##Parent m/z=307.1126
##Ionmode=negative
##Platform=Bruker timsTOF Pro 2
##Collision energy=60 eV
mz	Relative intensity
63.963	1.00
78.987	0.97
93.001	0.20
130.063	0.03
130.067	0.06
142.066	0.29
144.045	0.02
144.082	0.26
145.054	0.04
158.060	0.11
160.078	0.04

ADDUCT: [M-H]-
FORMULA: C15H20N2O3S
SMILES: CCS(=O)(=O)CCNC(=O)Cc1c[nH]c2cc(C)ccc12
